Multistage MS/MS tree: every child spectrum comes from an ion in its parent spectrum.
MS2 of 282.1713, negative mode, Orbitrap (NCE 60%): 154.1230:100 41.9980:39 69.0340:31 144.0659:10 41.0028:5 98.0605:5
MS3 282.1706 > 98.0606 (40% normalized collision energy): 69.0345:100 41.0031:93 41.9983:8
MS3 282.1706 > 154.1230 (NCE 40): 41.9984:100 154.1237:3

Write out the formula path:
C15H24NO4- -(C10H16O3)-> C5H8NO-
C15H24NO4- -(C6H8O3)-> C9H16NO-
ADDUCT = [M-H]-
FORMULA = C15H25NO4
SMILES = O=C(CC1CCCCCC1)N1CCC(O)(C(=O)O)CC1
